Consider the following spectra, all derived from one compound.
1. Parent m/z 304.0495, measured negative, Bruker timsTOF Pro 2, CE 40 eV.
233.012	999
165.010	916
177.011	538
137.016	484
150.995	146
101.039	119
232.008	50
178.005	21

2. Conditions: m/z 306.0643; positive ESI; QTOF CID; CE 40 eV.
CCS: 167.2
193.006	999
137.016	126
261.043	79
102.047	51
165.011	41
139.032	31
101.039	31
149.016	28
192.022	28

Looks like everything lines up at 305.0568 from 304.0495 as [M-H]-; 305.0570 from 306.0643 as [M+H]+ neutral.
Question: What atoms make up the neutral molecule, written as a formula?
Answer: C14H12ClN3O3
Question: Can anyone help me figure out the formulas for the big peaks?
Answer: from the [M-H]- precursor, 177.011 C10H6ClO-, 165.010 C9H6ClO-, 150.995 C8H4ClO-, 137.016 C8H6Cl-, 101.039 C8H5-
Question: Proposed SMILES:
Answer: CCc1nonc1NC(=O)c1oc2ccc(Cl)cc2c1C
